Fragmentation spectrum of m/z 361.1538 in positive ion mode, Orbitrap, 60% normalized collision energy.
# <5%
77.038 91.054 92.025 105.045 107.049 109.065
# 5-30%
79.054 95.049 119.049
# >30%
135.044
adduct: [M+H]+
neutral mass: 360.1474
precursor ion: C22H21N2O3+
fragments: 135.044 C8H7O2+, 119.049 C8H7O+, 95.049 C6H7O+, 79.054 C6H7+, 77.038 C6H5+
diagnostic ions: 135.044 = methylenedioxybenzyl or methoxybenzoyl, 77.038 = phenyl
formula: C22H20N2O3
rdbe: 14
groups: amide; methoxy; benzene ring
smiles: O=C(Nc1cccc(NC(=O)c2cccc(C)c2)c1)c1ccccc1OC
